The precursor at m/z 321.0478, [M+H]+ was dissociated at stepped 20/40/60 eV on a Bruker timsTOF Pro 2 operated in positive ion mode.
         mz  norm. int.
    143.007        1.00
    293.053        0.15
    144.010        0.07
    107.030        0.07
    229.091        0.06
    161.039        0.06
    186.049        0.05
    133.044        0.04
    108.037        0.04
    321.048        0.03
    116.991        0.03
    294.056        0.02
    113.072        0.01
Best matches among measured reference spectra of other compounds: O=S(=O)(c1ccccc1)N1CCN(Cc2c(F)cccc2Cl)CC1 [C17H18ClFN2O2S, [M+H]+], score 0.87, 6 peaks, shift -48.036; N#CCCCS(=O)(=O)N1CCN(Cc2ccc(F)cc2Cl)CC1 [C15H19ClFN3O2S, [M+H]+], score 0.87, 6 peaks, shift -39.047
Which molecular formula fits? C12H14ClFN2O3S
Best-matching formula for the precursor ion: C12H15ClFN2O3S+
Assigned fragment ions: 293.053 C11H15ClFN2O2S+, 133.044 C4H9N2OS+, 107.030 C7H4F+
Which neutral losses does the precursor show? CO (carbon monoxide) to 293.053
2D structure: CC1C(=O)NCCN1S(=O)(=O)Cc1ccc(F)c(Cl)c1
